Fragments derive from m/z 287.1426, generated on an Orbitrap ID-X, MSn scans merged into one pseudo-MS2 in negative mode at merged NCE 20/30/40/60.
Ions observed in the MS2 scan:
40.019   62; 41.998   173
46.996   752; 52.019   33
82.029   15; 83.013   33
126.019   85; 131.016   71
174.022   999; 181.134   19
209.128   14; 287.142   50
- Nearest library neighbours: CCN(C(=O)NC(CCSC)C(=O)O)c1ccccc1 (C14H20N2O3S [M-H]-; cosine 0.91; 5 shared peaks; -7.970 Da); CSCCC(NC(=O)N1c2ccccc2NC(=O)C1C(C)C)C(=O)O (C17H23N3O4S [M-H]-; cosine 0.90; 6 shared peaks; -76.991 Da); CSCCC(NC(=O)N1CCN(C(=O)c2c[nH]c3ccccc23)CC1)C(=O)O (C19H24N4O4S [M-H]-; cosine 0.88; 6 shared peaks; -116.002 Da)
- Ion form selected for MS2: [M-H]-
- What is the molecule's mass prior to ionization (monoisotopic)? 288.1508
- Candidate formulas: C14H17FN6 (0.0 ppm), C14H25O4P (+2.9 ppm), C13H24N2O3S (-3.1 ppm), C11H18F2N6O (-4.0 ppm), C13H21F5O (-4.8 ppm); 9 CHNOPSFCl formulas within 5 ppm
- Molecular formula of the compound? C13H24N2O3S
- Characteristic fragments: 41.998 = cyanate
- double_bond_equivalents: 3
- What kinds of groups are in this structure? carboxylic acid; urea; thioether; piperidine
- Structure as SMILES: CSCCC(NC(=O)N1CC(C)CC(C)C1)C(=O)O
